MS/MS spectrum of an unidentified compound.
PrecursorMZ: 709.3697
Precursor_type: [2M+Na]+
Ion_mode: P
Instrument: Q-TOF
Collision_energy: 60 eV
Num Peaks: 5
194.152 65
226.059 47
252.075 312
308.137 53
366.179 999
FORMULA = C19H25N3O3
SMILES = CCC1(CC)C(OC)CC1N(C)C(=O)c1n[nH]c2ccccc2c1=O
NAME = N-(2,2-diethyl-3-methoxycyclobutyl)-N-methyl-4-oxo-1,4-dihydrocinnoline-3-carboxamide
